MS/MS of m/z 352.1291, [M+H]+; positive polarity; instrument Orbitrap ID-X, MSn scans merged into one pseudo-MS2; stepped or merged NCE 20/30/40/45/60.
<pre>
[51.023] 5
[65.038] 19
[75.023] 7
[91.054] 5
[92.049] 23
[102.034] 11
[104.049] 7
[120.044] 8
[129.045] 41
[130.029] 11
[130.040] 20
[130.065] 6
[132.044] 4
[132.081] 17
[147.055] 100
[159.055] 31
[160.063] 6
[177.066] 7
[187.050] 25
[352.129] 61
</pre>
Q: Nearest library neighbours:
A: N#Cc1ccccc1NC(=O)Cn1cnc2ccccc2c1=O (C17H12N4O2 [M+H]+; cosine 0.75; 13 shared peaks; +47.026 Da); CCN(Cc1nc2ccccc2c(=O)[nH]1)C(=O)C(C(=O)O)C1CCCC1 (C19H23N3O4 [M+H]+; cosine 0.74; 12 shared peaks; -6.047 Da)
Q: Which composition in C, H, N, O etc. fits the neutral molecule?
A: C19H17N3O4
Q: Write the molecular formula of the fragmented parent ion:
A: C19H18N3O4+
Q: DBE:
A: 13
Q: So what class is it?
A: Amino acids, peptides, and analogues
Q: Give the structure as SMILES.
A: O=C(Cn1cnc2ccccc2c1=O)NC(Cc1ccccc1)C(=O)O
